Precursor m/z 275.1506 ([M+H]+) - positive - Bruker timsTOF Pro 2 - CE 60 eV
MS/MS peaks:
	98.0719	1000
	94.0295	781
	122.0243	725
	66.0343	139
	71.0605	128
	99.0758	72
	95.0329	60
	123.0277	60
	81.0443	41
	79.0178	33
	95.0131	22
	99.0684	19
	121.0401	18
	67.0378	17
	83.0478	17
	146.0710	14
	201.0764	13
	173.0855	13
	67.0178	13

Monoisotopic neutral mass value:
274.1430
Which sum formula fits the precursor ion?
C14H19N4O2+
Q: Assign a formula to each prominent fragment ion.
122.0243 C6H4NO2+; 98.0719 C4H8N3+; 94.0295 C5H4NO+; 81.0443 C4H5N2+; 66.0343 C4H4N+
Any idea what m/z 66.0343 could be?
C4H4N+
Name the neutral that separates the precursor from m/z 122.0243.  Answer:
C8H15N3
Assigned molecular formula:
C14H18N4O2
DBE:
8
Does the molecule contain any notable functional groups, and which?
amide; pyridine; imidazole
Tentative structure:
c1(C)cnc(NC(=O)c2ccc(OC(C)(C)C)nc2)[nH]1
